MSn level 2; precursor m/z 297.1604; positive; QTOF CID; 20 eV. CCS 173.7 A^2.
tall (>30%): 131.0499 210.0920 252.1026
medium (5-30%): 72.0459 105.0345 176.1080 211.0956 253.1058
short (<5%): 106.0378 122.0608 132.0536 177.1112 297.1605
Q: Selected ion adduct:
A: [M+H]+
Q: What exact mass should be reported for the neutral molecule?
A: 296.1525
Q: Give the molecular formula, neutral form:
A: C18H20N2O2
Q: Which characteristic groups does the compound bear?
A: amide; benzene ring
Q: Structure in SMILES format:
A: CN(C)C(=O)CC(NC(=O)c1ccccc1)c1ccccc1
